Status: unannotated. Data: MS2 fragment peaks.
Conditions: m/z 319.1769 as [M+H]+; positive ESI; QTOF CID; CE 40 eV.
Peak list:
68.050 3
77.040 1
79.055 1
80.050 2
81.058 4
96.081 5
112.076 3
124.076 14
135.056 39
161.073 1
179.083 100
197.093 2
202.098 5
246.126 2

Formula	C16H22N4O3
Smiles	CCc1onc(C)c1CNC(=O)c1n[nH]c2c1CC(C)OC2C
